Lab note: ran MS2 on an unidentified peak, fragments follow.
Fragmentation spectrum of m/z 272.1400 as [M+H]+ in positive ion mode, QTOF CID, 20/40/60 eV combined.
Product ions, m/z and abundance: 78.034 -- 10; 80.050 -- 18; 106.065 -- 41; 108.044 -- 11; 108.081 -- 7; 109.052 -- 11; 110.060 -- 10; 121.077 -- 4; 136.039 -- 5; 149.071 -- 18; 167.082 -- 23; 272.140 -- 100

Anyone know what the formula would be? C15H17N3O2. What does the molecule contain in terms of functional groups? amide; pyridine. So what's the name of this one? N,1-dimethyl-2-oxo-N-[1-(pyridin-3-yl)ethyl]-1,2-dihydropyridine-4-carboxamide. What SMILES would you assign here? O=C(c1ccn(C)c(=O)c1)N(C)C(C)c1cccnc1.
